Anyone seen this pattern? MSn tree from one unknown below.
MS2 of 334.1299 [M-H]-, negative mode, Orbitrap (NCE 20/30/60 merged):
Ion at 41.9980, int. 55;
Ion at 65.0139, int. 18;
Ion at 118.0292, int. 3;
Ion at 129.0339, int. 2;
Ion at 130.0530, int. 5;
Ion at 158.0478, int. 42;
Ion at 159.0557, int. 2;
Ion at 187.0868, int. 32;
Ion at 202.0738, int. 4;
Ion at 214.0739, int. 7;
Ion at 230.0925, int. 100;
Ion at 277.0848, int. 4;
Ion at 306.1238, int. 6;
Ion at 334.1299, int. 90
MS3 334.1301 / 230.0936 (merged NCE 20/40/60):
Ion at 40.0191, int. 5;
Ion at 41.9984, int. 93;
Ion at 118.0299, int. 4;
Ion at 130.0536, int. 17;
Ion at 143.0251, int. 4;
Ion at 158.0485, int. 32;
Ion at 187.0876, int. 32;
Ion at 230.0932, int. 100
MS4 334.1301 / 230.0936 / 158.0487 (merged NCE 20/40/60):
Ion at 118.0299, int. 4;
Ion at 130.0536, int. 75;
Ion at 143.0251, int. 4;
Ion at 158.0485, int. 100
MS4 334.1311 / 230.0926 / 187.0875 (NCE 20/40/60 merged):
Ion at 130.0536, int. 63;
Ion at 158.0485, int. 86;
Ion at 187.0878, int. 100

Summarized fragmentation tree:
C18H16N5O2-, minus C6H4N2 gives C12H12N3O2-, minus C3H6NO gives C9H6N2O-
C18H16N5O2-, minus C6H4N2 gives C12H12N3O2-, minus CHNO gives C11H11N2O-
FORMULA: C18H17N5O2
NAME: 3-(3-ethoxyphenyl)-N'-(3-pyridinylmethylene)-1H-pyrazole-5-carbohydrazide
SMILES: CCOc1cccc(-c2cc(C(=O)NN=Cc3cccnc3)[nH]n2)c1
